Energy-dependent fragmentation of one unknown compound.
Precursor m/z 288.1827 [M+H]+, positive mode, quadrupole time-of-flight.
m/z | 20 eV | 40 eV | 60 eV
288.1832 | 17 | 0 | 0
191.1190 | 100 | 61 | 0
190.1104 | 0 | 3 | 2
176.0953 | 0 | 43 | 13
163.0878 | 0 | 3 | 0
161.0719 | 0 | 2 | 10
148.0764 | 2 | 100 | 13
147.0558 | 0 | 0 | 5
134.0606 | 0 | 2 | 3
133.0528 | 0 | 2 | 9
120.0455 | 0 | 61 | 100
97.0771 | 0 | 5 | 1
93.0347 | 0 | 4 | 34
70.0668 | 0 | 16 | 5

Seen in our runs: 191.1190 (C11H15N2O+) tops the low-energy scan, 120.0455 (C7H6NO+) tops the high-energy scan.
FRAGMENTS	191.1190 C11H15N2O+, 148.0764 C9H10NO+, 120.0455 C7H6NO+, 93.0347 C6H5O+, 70.0668 C4H8N+
FORMULA	C15H21N5O
SMILES	N1(c2ccc(O)cc2)CCN(Cc2nnc(C)n2C)CC1
